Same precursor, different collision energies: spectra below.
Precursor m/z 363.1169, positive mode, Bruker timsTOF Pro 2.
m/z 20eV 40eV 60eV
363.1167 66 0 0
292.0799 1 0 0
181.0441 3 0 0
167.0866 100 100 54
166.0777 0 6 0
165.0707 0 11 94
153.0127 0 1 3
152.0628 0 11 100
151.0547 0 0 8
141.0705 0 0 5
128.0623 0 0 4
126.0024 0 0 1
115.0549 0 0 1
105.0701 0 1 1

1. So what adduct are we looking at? [M+H]+
2. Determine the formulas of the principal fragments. 167.0866 C13H11+; 165.0707 C13H9+
3. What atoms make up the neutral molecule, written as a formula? C21H18N2O2S
4. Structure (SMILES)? O=c1c2sccc2ncn1CCOC(c1ccccc1)c1ccccc1
